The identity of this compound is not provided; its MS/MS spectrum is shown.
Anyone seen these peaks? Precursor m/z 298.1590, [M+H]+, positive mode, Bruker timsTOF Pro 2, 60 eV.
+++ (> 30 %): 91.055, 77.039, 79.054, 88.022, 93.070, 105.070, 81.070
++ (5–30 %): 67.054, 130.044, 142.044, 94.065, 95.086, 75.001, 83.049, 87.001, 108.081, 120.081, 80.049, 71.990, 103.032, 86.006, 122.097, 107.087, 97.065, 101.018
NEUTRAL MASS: 297.1511
FRAGMENTS: 105.070 C8H9+; 93.070 C7H9+; 91.055 C7H7+; 79.054 C6H7+; 77.039 C6H5+
FORMULA: C14H23N3O2S
SMILES: n1c(CC)nsc1N1CC2(CCOCC2)CCC1CO
